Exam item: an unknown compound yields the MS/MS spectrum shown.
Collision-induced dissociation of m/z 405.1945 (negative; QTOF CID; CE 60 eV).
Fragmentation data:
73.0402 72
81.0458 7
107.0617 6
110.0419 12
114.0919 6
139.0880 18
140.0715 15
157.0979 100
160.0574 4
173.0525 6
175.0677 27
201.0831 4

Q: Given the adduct [M+HCOO]-, what is the neutral mass? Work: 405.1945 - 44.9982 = 360.1963 Da.
Formula: C19H25FN4O2, +0.4 ppm, RDBE 9 (one of 47 candidates at 10 ppm).
Proposed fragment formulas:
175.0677 C10H8FN2-, loss of C10H18N2O4
173.0525 C10H6FN2-, loss of C10H20N2O4
157.0979 C7H13N2O2-, loss of C13H13FN2O2
140.0715 C7H10NO2-, loss of C13H16FN3O2
139.0880 C7H11N2O-, loss of C13H15FN2O3
114.0919 C6H12NO-, loss of C14H14FN3O3
107.0617 C6H7N2-, loss of C14H19FN2O4
81.0458 C4H5N2-, loss of C16H21FN2O4
73.0402 C2H5N2O-, loss of C18H21FN2O3
Pieces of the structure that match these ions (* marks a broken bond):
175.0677 *c1cnn(-c2ccc(F)cc2)c1C
173.0525 *c1cnn(-c2ccc(F)cc2)c1C
157.0979 *NC(=O)CNC(=O)C(C)CC
140.0715 *C(=O)CNC(=O)C(C)CC
Formula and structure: C19H25FN4O2; c1cc(-n2ncc(C(C)NC(=O)CNC(=O)C(C)CC)c2C)ccc1F
